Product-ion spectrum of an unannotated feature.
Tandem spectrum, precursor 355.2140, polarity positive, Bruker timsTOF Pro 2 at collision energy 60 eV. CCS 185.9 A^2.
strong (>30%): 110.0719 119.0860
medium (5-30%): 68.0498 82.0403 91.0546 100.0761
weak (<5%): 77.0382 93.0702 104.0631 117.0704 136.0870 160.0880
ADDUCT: [M+H]+
FORMULA: C20H26N4O2
GROUPS: amide, methoxy, benzene ring, pyrrolidine
SMILES: c1(C)ccc(C)cc1CC(=O)N1CC(OC)CC1c1nnc2n1CCC2
